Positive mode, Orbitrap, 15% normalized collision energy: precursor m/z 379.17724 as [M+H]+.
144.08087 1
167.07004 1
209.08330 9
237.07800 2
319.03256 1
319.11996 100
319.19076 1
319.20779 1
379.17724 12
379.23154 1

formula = C18H23FN4O4
groups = amide; piperazine; furan; pyrimidine; aryl fluoride
smiles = Cc1nc(N2CCN(C(=O)c3ccc(COC(C)C)o3)CC2)[nH]c(=O)c1F
